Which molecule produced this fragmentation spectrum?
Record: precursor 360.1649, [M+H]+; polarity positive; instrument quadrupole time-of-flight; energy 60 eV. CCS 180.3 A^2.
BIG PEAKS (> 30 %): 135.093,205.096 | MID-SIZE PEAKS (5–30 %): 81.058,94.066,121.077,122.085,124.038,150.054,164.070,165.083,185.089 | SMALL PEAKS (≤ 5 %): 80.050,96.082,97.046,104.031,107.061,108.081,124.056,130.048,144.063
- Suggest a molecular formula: C15H20F3N5O2
- Deduced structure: Cc1noc(C(C)NC(=O)C(C)c2c(C)nn(CC(F)(F)F)c2C)n1
